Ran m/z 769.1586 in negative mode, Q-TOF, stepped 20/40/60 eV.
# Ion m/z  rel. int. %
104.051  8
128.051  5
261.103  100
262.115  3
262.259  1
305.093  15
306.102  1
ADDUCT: [2M-H]-
NEUTRAL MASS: 385.0845
FORMULA: C17H15N5O4S
FRAGMENTS: 104.051 C7H6N-
SMILES: COc1cc(C#N)ccc1OCc1nnnn1-c1ccc(S(C)(=O)=O)cc1
